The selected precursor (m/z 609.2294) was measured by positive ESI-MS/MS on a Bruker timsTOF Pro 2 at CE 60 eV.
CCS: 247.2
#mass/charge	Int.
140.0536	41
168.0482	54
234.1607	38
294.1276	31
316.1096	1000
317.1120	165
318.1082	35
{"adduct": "[2M+Na]+", "neutral_mass": "293.1198", "formula": "C14H19N3O2S", "smiles": "CC(C)(C)c1nc(Cn2c3c(sc2=O)CCCC3)no1"}
